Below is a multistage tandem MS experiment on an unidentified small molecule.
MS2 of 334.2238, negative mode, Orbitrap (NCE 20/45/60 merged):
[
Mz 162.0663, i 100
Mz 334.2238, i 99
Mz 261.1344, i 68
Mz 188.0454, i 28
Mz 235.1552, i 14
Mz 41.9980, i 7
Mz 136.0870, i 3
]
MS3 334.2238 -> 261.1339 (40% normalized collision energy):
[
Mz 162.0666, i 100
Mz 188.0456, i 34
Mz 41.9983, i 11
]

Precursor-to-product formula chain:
C17H28N5O2- -(C4H11N)-> C13H17N4O2-
{"adduct": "[M-H]-", "formula": "C17H29N5O2", "name": "N'-(5-{[(diethylamino)carbonyl]amino}-2,6-dimethyl-3-pyridinyl)-N,N-diethylurea", "smiles": "C(=O)(Nc1cc(NC(=O)N(CC)CC)c(C)nc1C)N(CC)CC"}
